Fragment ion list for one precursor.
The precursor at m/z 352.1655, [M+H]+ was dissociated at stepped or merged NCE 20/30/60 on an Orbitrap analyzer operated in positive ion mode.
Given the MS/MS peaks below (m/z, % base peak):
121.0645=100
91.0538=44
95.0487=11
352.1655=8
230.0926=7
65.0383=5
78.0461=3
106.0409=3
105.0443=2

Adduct [M+H]+ -> M = 352.1655 - 1.0073 = 351.1582 Da
We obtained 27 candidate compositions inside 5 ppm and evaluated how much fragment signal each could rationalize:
C20H21N3O3 -0.2 ppm, 100%
C10H19F2N9O3 +0.9 ppm, 100%
C13H21N9OS -2.1 ppm, 100%
C15H22ClN7O +2.2 ppm, 100%
C14H22N7O2P +2.7 ppm, 100%
Candidate C20H21N3O3 preferred (-0.2 ppm, RDBE 12); candidates such as C10H19F2N9O3 achieve the same coverage only with more heteroatom kinds.
Fragment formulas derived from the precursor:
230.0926 C12H12N3O2+, loss of C8H10O
121.0645 C8H9O+, loss of C12H13N3O2
95.0487 C6H7O+, loss of C14H15N3O2
91.0538 C7H7+, loss of C13H15N3O3; benzyl/tropylium
78.0461 C6H6+, loss of C14H16N3O3
65.0383 C5H5+, loss of C15H17N3O3
Q: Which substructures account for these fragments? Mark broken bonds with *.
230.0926 *N(C)C(=O)c1cc(C2CC2)nc2onc(C)c12
121.0645 *Cc1cccc(OC)c1
95.0487 *Oc1cccc(*)c1
91.0538 *Cc1cccc(*)c1
Output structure COc1cccc(CN(C)C(=O)c2cc(C3CC3)nc3onc(C)c23)c1, formula C20H21N3O3.
